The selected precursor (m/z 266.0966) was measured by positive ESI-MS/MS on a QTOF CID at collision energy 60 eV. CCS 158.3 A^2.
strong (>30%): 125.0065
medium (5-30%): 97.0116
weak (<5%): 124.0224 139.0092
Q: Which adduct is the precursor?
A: [M+H]+
Q: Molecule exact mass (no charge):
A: 265.0885
Q: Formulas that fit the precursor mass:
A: C6H14F3N3O5 (+2.9 ppm), C12H15N3O2S (+3.1 ppm), C14H16ClNO2 (+8.9 ppm); 24 CHNOPSFCl formulas within 10 ppm
Q: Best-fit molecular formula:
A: C12H15N3O2S
Q: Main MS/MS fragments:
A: 97.0116 C5H5S+
Q: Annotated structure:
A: c1(C(C)(C)NC(C)=O)noc(-c2ccc(C)s2)n1
